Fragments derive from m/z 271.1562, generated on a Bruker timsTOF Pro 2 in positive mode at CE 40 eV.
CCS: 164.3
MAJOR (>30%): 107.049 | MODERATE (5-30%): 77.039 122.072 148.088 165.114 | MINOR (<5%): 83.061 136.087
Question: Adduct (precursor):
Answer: [M+H]+
Question: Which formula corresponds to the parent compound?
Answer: C15H18N4O
Question: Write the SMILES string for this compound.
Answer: N1(c2cccnn2)CCN(Cc2ccc(O)cc2)CC1
